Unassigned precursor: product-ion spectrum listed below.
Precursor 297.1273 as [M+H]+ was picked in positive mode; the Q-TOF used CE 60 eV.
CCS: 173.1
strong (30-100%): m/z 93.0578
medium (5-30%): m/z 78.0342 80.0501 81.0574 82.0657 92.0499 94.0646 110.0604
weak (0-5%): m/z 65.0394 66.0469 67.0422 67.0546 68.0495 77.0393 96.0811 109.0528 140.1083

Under [M+H]+, neutral M equals 297.1273 - 1.0073 = 296.1200 Da.
Elemental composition C14H20N2O3S (+1.9 ppm, RDBE 6), picked from 33 formulas within 10 ppm.
Fragment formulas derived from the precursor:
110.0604 C6H8NO+, loss of C8H13NO2S
93.0578 C6H7N+, loss of C8H14NO3S
92.0499 C6H6N+, loss of C8H15NO3S
82.0657 C5H8N+, loss of C9H13NO3S
81.0574 C5H7N+, loss of C9H14NO3S
80.0501 C5H6N+, loss of C9H15NO3S
78.0342 C5H4N+, loss of C9H17NO3S
67.0422 C4H5N+, loss of C10H16NO3S
66.0469 C5H6+, loss of C9H15N2O3S
Fragment-to-structure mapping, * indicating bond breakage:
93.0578 *c1ccc(C)nc1
92.0499 *c1ccc(C)nc1
80.0501 *c1ccc(*)nc1
78.0342 *c1ccc(*)nc1
Note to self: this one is Cc1ccc(S(=O)(=O)N2CCC(C3CCOC3)C2)cn1, C14H20N2O3S.
